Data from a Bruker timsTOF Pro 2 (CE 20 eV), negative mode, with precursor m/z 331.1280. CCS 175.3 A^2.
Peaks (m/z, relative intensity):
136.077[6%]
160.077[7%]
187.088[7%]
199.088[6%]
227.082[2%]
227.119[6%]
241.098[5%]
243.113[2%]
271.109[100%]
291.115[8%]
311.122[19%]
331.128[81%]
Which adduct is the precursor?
[M-H]-
What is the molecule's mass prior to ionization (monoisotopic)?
332.1348
Annotate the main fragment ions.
311.122 C15H17F2N2O3-; 291.115 C15H16FN2O3-; 271.109 C15H15N2O3-
Provide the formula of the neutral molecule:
C15H19F3N2O3
From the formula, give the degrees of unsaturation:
6
Library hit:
N-(5-ethyl-2-hydroxyphenyl)-4-(2,2,2-trifluoroethyl)morpholine-3-carboxamide
Deduced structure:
CCc1ccc(O)c(NC(=O)C2COCCN2CC(F)(F)F)c1
